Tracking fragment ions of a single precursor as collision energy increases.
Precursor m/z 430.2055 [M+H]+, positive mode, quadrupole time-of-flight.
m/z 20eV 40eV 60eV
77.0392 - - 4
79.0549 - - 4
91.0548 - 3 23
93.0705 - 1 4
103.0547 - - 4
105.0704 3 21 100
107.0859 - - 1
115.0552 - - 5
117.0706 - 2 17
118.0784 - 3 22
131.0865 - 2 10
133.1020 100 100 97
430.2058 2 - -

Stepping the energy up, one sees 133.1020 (C10H13+) lose its lead to 105.0704 (C8H9+).
- Identify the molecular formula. C24H31NO4S
- Any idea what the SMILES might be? Cc1cccc(C)c1OCC(=O)N(Cc1ccc(C(C)C)cc1)C1CCS(=O)(=O)C1
